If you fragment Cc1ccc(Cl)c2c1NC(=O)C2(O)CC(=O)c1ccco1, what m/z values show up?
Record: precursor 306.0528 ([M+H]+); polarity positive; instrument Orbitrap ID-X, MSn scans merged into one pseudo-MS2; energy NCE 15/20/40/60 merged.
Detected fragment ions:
# strong (over 30%)
95.013 [C5H3O2+]
# medium (5 to 30%)
95.049 [C6H7O+],288.042 [C15H11ClNO3+]
# weak (up to 5%)
53.002 [C3HO+],67.018 [C4H3O+]
